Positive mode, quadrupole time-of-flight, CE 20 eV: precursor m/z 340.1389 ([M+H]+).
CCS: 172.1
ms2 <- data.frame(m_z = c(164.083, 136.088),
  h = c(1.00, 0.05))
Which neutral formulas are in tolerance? C17H20ClF2N3 (+0.7 ppm), C13H21F3N3O2P (-2.1 ppm), C15H16F3N5O (+2.7 ppm), C9H21ClF3N5O3 (+9.2 ppm); 48 CHNOPSFCl formulas within 10 ppm. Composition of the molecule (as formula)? C15H16F3N5O. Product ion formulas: 164.083 C8H10N3O+. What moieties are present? amide; pyrazole; trifluoromethyl. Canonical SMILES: C(F)(F)(F)c1nn(CC(=O)N(C)c2ccc(C)nn2)c2c1CCC2.
